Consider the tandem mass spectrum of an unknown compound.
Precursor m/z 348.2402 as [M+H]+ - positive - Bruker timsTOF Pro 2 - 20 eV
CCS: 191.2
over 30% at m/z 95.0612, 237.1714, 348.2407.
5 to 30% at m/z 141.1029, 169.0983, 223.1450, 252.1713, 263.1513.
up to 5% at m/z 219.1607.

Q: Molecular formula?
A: C18H29N5O2
Q: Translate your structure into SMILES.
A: CN(Cc1cnn(C)c1)C(=O)C1CCCN(C(=O)NC2CCCC2)C1
